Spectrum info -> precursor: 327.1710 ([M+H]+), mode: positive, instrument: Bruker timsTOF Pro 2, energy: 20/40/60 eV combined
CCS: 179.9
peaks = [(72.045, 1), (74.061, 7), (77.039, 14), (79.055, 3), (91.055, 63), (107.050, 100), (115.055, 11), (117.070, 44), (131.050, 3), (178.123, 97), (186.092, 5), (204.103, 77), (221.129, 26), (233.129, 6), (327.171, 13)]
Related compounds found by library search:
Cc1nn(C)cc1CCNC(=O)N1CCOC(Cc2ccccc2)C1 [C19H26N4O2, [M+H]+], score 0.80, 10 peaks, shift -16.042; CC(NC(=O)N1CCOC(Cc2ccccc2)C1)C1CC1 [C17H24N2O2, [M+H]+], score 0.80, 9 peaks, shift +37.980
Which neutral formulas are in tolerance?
C19H22N2O3 (+2.1 ppm), C16H29ClF2S (-2.9 ppm), C13H27ClN2O5 (+8.8 ppm); 39 CHNOPSFCl formulas within 10 ppm
Deduce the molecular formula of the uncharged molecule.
C19H22N2O3
Give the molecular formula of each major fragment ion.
221.129 C12H17N2O2+, 204.103 C12H14NO2+, 178.123 C11H16NO+, 117.070 C9H9+, 115.055 C9H7+, 107.050 C7H7O+, 91.055 C7H7+, 77.039 C6H5+
Structure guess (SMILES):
c1cc(O)ccc1CNC(=O)N1CCOC(Cc2ccccc2)C1
